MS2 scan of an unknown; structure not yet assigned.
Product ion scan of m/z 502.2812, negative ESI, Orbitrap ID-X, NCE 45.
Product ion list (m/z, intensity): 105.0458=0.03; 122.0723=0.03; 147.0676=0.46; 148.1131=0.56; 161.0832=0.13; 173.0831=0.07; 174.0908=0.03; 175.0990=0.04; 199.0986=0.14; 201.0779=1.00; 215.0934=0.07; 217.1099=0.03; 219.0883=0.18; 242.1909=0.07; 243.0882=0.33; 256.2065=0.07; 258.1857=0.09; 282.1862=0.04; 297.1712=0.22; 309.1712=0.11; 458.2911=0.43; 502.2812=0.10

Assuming [M-H]-, what neutral mass results? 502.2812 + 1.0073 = 503.2885 Da.
For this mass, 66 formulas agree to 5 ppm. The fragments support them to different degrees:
C23H38N9O2P -0.3 ppm, 100%
C24H37F4N5O2 +0.3 ppm, 92%
C24H38ClN9O -0.6 ppm, 90%
C29H37N5O3 -2.3 ppm, 100%
C20H39FN9O3P -2.5 ppm, 92%
Fragment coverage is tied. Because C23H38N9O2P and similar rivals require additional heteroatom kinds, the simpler C29H37N5O3 is chosen (-2.3 ppm; RDBE 14).
Product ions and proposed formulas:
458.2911 C28H36N5O-, loss of carbon dioxide (CO2)
297.1712 C17H21N4O-, loss of C12H15NO2
243.0882 C12H11N4O2-, loss of C17H25NO
219.0883 C10H11N4O2-, loss of C19H25NO
201.0779 C10H9N4O-, loss of C19H27NO2
148.1131 C10H14N-, loss of C19H22N4O3
147.0676 C7H7N4-, loss of C22H29NO3
Substructures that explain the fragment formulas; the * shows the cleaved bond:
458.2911 *C(Cc1nc2nc(C)cc(C)n2n1)=C(O)CC(*)(CCc1cc(CC)nc(CC)c1)C1CCCC1
243.0882 *CC(O)=C(Cc1nc2nc(C)cc(C)n2n1)C(*)=O
201.0779 *C(O)=C(*)Cc1nc2nc(C)cc(C)n2n1
148.1131 *Cc1cc(CC)nc(CC)c1
Our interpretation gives Filibuvir (C29H37N5O3): O1C(=O)C(Cc2nc3nc(C)cc(C)n3n2)=C(O)CC1(CCc1cc(CC)nc(CC)c1)C1CCCC1
Predicted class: Triazolopyrimidines
